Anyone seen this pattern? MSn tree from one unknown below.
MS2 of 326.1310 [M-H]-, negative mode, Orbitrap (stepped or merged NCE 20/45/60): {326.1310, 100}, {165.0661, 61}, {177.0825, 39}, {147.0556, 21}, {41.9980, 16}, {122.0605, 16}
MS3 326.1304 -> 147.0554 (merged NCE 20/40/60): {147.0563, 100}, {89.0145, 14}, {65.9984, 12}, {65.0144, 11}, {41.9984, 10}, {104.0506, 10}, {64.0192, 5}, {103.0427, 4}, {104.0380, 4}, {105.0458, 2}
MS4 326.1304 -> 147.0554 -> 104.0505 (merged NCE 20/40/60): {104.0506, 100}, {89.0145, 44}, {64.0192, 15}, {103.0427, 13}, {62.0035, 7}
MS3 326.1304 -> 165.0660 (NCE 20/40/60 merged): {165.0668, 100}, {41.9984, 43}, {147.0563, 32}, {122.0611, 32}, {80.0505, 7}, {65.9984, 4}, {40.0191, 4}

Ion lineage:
C18H17FN3O2- -(C10H10FNO)-> C8H7N2O- -(CHNO)-> C7H6N-
C18H17FN3O2- -(C10H8FN)-> C8H9N2O2-
- Neutral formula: C18H18FN3O2
- Assigned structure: Cc1cc(C)c(C(=O)NCCc2c[nH]c3ccc(F)cc23)c(=O)[nH]1
